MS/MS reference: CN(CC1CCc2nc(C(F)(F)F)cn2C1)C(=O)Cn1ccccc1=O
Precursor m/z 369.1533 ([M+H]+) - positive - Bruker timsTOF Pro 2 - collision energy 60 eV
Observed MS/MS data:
strong (>30%): 80.050 108.045
medium (5-30%): 78.034 136.040
weak (<5%): 163.068 183.073
CCS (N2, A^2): 169.8
